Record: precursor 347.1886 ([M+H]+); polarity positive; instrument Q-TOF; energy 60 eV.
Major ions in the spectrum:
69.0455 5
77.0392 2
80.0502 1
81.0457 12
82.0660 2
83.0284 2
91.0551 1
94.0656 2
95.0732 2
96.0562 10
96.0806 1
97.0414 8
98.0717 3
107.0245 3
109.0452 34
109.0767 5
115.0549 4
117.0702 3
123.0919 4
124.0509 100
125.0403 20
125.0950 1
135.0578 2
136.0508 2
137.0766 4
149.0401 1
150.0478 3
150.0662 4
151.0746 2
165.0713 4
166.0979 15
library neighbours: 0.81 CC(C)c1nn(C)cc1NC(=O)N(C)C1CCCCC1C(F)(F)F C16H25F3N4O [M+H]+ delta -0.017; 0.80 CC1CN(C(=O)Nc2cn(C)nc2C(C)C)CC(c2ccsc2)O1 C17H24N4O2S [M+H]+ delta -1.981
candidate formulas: C20H27ClN2O (+0.4 ppm), C18H23FN4O2 (+2.4 ppm), C17H28ClFN2O2 (-2.9 ppm), C11H28FN4O5P (+9.2 ppm), C17H31ClN2OS (-9.4 ppm); 44 CHNOPSFCl formulas within 10 ppm
formula: C18H23FN4O2
fragments: 166.0979 C8H12N3O+, 165.0713 C10H10FO+, 150.0662 C7H8N3O+, 125.0403 C7H6FO+, 124.0509 C5H6N3O+, 109.0452 C7H6F+, 96.0562 C4H6N3+, 69.0455 C3H5N2+
rdbe: 9
smiles: CC(C)c1nn(C)cc1NC(=O)NC1CCCOc2cc(F)ccc21
name: 1-(8-fluoro-2,3,4,5-tetrahydro-1-benzoxepin-5-yl)-3-[1-methyl-3-(propan-2-yl)-1H-pyrazol-4-yl]urea
